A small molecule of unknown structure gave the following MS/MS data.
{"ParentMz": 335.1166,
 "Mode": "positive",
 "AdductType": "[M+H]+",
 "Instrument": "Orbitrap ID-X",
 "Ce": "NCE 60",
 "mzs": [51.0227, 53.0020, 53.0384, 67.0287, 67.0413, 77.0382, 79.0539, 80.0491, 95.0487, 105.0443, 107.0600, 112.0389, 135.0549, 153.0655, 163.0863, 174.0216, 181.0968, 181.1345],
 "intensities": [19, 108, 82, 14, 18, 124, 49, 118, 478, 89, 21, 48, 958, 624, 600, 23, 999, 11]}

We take [M+H]+, so the intact neutral weighs 335.1166 - 1.0073 = 334.1093 Da.
With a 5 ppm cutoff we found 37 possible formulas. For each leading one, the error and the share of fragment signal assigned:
C12H16F2N4O5 +1.3 ppm, 99%
C15H18N4O3S -1.9 ppm, 100%
C17H19ClN2O3 +2.7 ppm, 99%
C15H15FN4O4 +4.8 ppm, 100%
Candidates C15H18N4O3S and C15H15FN4O4 explain the spectrum equally; C15H18N4O3S is correct (-1.9 ppm, RDBE 9).
Fragment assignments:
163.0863 C9H11N2O+, loss of C6H8N2O2S
135.0549 C7H7N2O+, loss of C8H12N2O2S
105.0443 C6H5N2+, loss of C9H14N2O3S
80.0491 C5H6N+, loss of C10H13N3O3S
Pieces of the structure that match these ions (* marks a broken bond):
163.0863 *C(=O)c1cc(C2CC2)n(CC)n1
135.0549 *C(=O)c1cc(C2CC2)n(*)n1
105.0443 *c1cc(C2CC2)n(*)n1
80.0491 *c1ccnc(*)c1
Solution: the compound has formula C15H18N4O3S and SMILES CCn1nc(C(=O)Nc2ccnc(S(C)(=O)=O)c2)cc1C1CC1.
